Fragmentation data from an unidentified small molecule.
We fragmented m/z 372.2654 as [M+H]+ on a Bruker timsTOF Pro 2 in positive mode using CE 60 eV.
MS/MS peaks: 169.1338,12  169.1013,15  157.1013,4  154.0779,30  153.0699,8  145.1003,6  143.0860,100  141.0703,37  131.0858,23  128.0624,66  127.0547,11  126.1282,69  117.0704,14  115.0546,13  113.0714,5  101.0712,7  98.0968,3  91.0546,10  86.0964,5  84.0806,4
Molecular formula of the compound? C22H33N3O2. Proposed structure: CC(CN1CCCCC1)NC(=O)NC1c2ccccc2CC12CCOCC2.
